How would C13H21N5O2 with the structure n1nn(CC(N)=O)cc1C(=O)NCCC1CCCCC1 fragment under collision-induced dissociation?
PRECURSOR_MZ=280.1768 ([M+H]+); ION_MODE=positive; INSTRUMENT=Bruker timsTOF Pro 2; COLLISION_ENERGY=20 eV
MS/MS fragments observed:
69.070 6 C5H9+ | 82.029 4 C4H4NO+ | 97.040 62 | 99.056 9 | 109.102 3 C8H13+ | 111.118 42 C8H15+ | 125.035 100 | 127.050 10 | 128.144 82 C8H18N+ | 168.138 2 | 178.123 13 | 195.150 16 | 207.150 15 | 224.176 3 | 225.160 46 | 252.171 7 | 280.177 10 C13H22N5O2+
CCS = 175.2
